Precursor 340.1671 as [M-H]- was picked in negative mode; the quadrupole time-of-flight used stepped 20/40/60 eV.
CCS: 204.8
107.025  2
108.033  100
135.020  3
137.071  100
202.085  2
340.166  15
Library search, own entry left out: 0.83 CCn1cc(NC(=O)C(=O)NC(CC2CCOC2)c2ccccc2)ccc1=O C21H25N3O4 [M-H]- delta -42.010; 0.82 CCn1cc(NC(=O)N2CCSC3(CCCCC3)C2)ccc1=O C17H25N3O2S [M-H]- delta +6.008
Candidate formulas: C10H25FN7O3P (+0.9 ppm), C19H23N3O3 (+1.3 ppm), C14H23F4N3O2 (+5.1 ppm), C16H33Cl2NS (+9.7 ppm), C11H24FN5O6 (+9.7 ppm); 42 CHNOPSFCl formulas within 10 ppm
What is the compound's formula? C19H23N3O3
What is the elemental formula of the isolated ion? C19H22N3O3-
What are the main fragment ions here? 137.071 C7H9N2O-, 108.033 C5H4N2O-
Which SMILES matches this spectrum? CCn1cc(NC(=O)NC(c2ccc(OC)cc2)C2CC2)ccc1=O
